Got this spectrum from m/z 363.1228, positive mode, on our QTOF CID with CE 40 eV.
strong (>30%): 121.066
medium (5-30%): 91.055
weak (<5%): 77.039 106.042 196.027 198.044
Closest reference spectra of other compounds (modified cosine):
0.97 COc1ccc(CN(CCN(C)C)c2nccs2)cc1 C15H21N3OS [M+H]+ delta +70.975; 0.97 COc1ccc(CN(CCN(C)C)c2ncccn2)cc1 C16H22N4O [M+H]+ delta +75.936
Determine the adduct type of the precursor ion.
[M+H]+
Top-ranked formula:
C17H19ClN4O3
Which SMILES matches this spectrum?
COc1cccc(CNC(=O)c2nc(N3CCOCC3)ncc2Cl)c1
Chemical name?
5-chloro-N-[(3-methoxyphenyl)methyl]-2-(morpholin-4-yl)pyrimidine-4-carboxamide
